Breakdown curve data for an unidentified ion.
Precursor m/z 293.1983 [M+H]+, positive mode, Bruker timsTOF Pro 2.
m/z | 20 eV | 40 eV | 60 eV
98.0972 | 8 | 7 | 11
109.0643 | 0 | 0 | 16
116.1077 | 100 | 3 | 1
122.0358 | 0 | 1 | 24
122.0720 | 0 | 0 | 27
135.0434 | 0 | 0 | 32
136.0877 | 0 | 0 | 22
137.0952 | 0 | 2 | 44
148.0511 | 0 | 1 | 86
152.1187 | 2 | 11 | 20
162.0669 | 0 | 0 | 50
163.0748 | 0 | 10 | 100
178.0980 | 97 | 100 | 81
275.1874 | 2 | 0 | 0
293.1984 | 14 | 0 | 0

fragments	178.0980 C9H12N3O+; 162.0669 C8H8N3O+; 152.1187 C8H14N3+; 148.0511 C7H6N3O+; 136.0877 C7H10N3+; 122.0358 C5H4N3O+; 116.1077 C6H14NO+; 109.0643 C7H9O+
formula	C15H24N4O2
smiles	N(C)(CC1(CO)CC1)C(=O)Nc1ccc(C(C)(C)C)nn1
name	1-(6-tert-butylpyridazin-3-yl)-3-{[1-(hydroxymethyl)cyclopropyl]methyl}-3-methylurea
